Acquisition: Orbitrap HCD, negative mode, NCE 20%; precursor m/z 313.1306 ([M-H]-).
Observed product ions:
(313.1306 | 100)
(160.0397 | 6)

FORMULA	C16H18N4O3
PRECURSOR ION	C16H17N4O3-
FRAGMENTS	160.0397 C9H6NO2-
RDBE	10
SMILES	c1ccccc1C(=O)NCC(=O)Nc1cnn(C2CCOC2)c1
